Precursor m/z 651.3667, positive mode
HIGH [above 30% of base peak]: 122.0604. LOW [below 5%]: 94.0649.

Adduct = [2M+H]+
Neutral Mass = 325.1790
Formula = C19H23N3O2
Rdbe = 10
Smiles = C1(CNC(=O)c2cc[nH]c2CC)CC(=O)N(C)C1c1ccccc1
Name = 2-ethyl-N-{[(2R,3S)-1-methyl-5-oxo-2-phenylpyrrolidin-3-yl]methyl}-1H-pyrrole-3-carboxamide
Instrument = Bruker timsTOF Pro 2
Collision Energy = 60 eV
Ccs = 260.8
